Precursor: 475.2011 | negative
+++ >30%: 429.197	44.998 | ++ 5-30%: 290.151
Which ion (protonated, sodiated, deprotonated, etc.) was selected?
[M+HCOO]-
Possible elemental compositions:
C22H30N4O3S (-2.2 ppm), C13H32FN8O3PS (-2.5 ppm), C19H32Cl2N6O (+3.3 ppm), C17H33F3N4OS2 (-4.4 ppm); 68 CHNOPSFCl formulas within 5 ppm
Provide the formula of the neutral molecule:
C22H30N4O3S
Which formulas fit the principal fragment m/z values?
429.197 C22H29N4O3S-; 290.151 C15H20N3O3-
Best-matching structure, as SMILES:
C(CN1CCOCC1)(NC(=O)C(=O)NCCc1sc(C)nc1C)c1ccc(C)cc1
Which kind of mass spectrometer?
Orbitrap ID-X
CE:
NCE 20%
